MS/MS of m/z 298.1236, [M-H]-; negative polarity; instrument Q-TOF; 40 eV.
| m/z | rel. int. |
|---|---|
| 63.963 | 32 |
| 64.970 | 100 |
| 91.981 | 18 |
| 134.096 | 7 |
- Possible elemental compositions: C13H21N3O3S (+1.7 ppm), C12H23ClFNO4 (+3.0 ppm), C9H21N3O8 (-6.6 ppm), C13H18FN3O4 (+9.2 ppm), C10H23Cl2N5O (+9.7 ppm); 31 CHNOPSFCl formulas within 10 ppm
- Deduce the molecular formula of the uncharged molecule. C13H21N3O3S
- Elemental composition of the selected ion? C13H20N3O3S-
- Neutral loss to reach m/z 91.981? C12H18N2O
- Elucidated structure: Cc1cc(C)c(NC(=O)CNS(=O)(=O)N(C)C)c(C)c1
- Exam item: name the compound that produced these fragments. 2-[(dimethylsulfamoyl)amino]-N-(2,4,6-trimethylphenyl)acetamide
